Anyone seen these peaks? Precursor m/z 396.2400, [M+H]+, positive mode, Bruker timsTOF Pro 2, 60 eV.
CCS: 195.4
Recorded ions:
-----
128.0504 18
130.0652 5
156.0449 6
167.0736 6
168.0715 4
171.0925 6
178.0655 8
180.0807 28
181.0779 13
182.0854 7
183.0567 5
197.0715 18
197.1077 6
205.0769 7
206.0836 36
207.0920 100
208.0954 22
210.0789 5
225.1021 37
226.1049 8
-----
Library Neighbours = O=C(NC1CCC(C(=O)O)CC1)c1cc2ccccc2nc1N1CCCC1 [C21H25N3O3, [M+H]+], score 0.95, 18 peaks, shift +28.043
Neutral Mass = 395.2321
Formula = C22H29N5O2
Smiles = CC(=O)N1CCN(CCNC(=O)c2cc3ccccc3nc2N2CCCC2)CC1
Name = N-[2-(4-acetylpiperazin-1-yl)ethyl]-2-(pyrrolidin-1-yl)quinoline-3-carboxamide
